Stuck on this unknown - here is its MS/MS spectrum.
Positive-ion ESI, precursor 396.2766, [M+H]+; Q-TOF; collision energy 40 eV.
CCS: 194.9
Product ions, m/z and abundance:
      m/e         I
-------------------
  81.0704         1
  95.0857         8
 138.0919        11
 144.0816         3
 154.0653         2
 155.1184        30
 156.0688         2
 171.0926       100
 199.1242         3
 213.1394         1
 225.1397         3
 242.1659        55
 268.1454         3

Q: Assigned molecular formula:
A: C23H33N5O
Q: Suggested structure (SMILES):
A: CC1(C)Cc2c(cnn2-c2ccccc2)CN(C(=O)NCCC2CCC(N)C2)C1
